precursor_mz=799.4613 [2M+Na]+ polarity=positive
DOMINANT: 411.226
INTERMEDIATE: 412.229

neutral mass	388.2362
formula	C22H32N2O4
fragments	411.226 C22H32N2NaO4+
rdbe	8
instrument	Bruker timsTOF Pro 2
collision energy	40 eV
ccs	277.9
